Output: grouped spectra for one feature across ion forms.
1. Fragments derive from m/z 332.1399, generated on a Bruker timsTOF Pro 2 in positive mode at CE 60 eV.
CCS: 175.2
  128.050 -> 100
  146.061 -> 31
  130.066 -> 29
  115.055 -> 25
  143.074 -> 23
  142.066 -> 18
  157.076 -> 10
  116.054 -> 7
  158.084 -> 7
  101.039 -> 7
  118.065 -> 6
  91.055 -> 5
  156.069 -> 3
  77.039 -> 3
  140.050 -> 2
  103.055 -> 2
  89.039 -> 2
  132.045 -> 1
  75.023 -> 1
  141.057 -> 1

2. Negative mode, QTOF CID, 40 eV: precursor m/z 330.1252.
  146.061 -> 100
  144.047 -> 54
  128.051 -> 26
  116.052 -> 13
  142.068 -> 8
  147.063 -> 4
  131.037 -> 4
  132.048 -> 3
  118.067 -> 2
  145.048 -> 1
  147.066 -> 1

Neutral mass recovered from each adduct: 331.1326 from 332.1399 as [M+H]+, 331.1325 from 330.1252 as [M-H]-.
Top-ranked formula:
C20H17N3O2
Fragmentation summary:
from the [M+H]+ precursor, 146.061 C9H8NO+, 143.074 C10H9N+, 130.066 C9H8N+, 128.050 C9H6N+, 115.055 C9H7+
SMILES:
O=C1CC(C(=O)NCc2ccnc3ccccc23)c2ccccc2N1
Compound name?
2-oxo-N-[(quinolin-4-yl)methyl]-1,2,3,4-tetrahydroquinoline-4-carboxamide
